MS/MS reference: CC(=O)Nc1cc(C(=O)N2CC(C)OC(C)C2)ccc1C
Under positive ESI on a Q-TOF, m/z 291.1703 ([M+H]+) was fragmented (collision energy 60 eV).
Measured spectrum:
>30%: 77.039 [C6H5+],79.055 [C6H7+],106.066 [C7H8N+] | 5-30%: 103.055 [C8H7+],107.049 [C7H7O+],120.081 [C8H10N+],133.053 [C8H7NO+],148.076 [C9H10NO+] | <5%: 80.050 [C5H6N+],91.055 [C7H7+],93.070 [C7H9+],104.050 [C7H6N+],105.057,118.066 [C8H8N+],130.065 [C9H8N+],176.071 [C10H10NO2+]
